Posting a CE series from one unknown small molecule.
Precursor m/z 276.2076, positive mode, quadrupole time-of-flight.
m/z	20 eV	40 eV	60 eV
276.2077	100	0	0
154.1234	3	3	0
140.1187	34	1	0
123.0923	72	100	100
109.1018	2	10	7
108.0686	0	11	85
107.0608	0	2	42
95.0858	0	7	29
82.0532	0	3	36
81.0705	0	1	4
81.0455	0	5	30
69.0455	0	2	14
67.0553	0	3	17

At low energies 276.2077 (C16H26N3O+) dominates the spectrum; 123.0923 (C7H11N2+) does so at high energies.
{"adduct": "[M+H]+", "fragments": "140.1187 C7H14N3+; 123.0923 C7H11N2+; 109.1018 C8H13+; 108.0686 C6H8N2+; 107.0608 C6H7N2+; 95.0858 C7H11+; 82.0532 C4H6N2+; 81.0455 C4H5N2+", "formula": "C16H25N3O", "smiles": "CC(C)C(NC(=O)CC1CC2CCC1C2)c1ncc[nH]1"}
